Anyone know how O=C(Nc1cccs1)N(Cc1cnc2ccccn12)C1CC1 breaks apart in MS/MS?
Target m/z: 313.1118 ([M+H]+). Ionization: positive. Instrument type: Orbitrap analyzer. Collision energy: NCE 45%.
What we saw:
313.1128 = 4
188.1181 = 95
160.0870 = 4
132.0679 = 48
131.0601 = 33
126.0007 = 3
119.0601 = 100
70.0647 = 11
